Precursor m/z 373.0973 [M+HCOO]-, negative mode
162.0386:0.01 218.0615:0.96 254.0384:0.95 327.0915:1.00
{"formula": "C15H18ClFN2O3", "smiles": "CNC(=O)CC1(O)CCCN(C(=O)c2ccc(F)cc2Cl)C1", "instrument": "Bruker timsTOF Pro 2", "collision_energy": "20 eV", "ccs": "190.0"}
